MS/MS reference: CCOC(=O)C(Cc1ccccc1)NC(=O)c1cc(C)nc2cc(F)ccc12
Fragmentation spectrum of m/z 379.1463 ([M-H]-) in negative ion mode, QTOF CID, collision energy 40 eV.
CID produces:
116.0511 35 C8H6N-
160.0573 77 C10H7FN-
198.0592 100
199.0567 20
199.0677 34 C12H8FN2-
215.0622 44 C12H8FN2O-
243.0560 7
243.0609 3
244.0494 3
333.1067 21 C20H14FN2O2-
